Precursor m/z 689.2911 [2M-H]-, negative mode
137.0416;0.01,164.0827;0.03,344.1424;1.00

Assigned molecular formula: C18H20FN3O3. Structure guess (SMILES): c1c(CCCC(=O)N2CCc3nn(C)c(=O)cc3C2)ccc(O)c1F. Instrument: Bruker timsTOF Pro 2. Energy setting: 40 eV. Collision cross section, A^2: 250.1.
